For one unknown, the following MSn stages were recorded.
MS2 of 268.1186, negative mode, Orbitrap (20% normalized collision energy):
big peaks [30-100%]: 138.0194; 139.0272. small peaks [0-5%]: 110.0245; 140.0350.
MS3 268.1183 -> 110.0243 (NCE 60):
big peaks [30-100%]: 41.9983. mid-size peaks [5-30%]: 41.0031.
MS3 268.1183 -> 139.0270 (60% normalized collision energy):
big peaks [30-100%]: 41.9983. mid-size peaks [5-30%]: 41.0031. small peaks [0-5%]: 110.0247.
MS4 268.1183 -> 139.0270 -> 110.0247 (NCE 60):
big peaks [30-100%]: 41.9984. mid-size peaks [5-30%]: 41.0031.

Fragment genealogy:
C13H18NO5- -(C8H14O3)-> C5H4NO2-
C13H18NO5- -(C7H13O2)-> C6H5NO3- -(CHO)-> C5H4NO2-
ADDUCT	[M-H]-
FORMULA	C13H19NO5
CLASS	Hydropyridines
SMILES	COC(O)(CC(C)C)C1Oc2cc(C)[nH]c(=O)c2O1
NAME	2-(1-hydroxy-1-methoxy-3-methylbutyl)-6-methyl-5H-[1,3]dioxolo[4,5-c]pyridin-4-one
